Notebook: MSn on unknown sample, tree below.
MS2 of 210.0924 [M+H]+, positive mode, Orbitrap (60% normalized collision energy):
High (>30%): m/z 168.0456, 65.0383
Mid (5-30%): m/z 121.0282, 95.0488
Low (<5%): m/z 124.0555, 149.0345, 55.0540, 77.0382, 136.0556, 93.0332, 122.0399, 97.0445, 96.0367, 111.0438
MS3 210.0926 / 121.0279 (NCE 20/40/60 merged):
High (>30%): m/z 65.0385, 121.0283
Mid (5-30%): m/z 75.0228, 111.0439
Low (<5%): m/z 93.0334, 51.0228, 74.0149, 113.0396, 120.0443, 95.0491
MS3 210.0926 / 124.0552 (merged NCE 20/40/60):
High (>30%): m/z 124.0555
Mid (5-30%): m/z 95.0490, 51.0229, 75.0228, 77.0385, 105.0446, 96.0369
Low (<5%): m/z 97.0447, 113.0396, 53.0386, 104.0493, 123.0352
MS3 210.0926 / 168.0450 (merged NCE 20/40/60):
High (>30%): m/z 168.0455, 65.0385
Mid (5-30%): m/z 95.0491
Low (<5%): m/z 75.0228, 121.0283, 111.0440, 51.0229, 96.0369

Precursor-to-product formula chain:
C11H13FNO2+, minus C4H8FN gives C7H5O2+
C11H13FNO2+, minus C4H6O2 gives C7H7FN+
C11H13FNO2+, minus C3H6 gives C8H7FNO2+
Question: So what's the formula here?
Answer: C11H12FNO2
Question: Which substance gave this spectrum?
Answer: 3-fluoro-4-pyrrolidinobenzoic acid
Question: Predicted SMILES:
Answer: O=C(O)c1ccc(N2CCCC2)c(F)c1
